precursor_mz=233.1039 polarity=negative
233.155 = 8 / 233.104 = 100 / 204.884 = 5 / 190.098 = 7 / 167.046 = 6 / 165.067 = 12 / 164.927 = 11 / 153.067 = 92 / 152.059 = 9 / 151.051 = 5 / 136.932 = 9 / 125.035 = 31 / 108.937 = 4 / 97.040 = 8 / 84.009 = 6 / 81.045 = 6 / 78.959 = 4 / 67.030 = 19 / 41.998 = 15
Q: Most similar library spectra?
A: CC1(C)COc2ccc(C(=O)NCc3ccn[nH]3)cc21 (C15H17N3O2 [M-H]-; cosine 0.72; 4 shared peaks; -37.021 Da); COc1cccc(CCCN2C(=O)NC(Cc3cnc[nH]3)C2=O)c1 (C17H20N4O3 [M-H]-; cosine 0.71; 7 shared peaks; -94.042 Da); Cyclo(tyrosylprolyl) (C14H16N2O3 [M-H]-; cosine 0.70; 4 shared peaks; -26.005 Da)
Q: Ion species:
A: [M-H]-
Q: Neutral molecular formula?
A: C11H14N4O2
Q: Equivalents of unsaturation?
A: 7
Q: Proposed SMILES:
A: O=C1NC(Cc2cnc[nH]2)C(=O)N2CCCC12
Q: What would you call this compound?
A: Cyclo(his-pro)
Q: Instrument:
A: Orbitrap ID-X
Q: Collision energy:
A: NCE 20/30/60 merged
